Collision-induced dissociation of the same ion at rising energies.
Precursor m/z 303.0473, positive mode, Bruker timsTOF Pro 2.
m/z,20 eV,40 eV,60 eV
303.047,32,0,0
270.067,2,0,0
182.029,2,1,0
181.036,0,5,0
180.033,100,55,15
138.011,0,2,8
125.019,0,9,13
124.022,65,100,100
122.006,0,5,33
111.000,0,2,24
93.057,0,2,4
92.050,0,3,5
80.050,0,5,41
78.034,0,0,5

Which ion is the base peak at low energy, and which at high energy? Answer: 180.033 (C8H7ClN3+) and 124.022 (C6H6NS+), respectively.
Adduct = [M+H]+
Fragments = 180.033 C8H7ClN3+; 124.022 C6H6NS+; 122.006 C6H4NS+; 111.000 C6H4Cl+; 80.050 C5H6N+
Formula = C14H11ClN4S
Smiles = Clc1cccc(-n2cnnc2SCc2ccccn2)c1
